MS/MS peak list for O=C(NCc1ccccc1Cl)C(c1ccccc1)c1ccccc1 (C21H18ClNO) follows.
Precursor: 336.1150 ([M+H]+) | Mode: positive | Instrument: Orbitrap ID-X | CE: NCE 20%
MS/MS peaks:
S (above 30% of base peak) | 336.1146
M (5-30%) | 230.0731 125.0152 167.0854 201.0464
W (below 5%) | 142.0416 258.0681 140.0263
